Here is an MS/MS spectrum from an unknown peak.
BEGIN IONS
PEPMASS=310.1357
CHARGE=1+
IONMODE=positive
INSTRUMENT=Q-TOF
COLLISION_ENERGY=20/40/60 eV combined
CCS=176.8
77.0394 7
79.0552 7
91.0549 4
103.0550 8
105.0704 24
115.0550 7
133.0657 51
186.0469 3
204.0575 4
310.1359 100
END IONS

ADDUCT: [M+H]+
FORMULA: C18H16FN3O
SMILES: CCc1ccccc1C(=O)Nc1c[nH]nc1-c1ccccc1F
